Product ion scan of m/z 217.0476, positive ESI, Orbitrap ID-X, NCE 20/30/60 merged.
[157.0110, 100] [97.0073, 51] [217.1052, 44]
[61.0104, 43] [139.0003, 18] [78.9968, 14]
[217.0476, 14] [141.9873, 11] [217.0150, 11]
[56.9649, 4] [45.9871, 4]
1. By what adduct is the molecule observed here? [M+Na]+
2. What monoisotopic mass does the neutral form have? 194.0579
3. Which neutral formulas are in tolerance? C10H10O4 (+2.4 ppm), C7H11FO5 (-3.5 ppm), C8H12F2OS (+3.5 ppm), C11H6N4 (-4.5 ppm)
4. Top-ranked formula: C10H10O4
5. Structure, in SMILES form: c1(OC)ccc2c(c1OC)C(=O)OC2
6. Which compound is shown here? Meconin
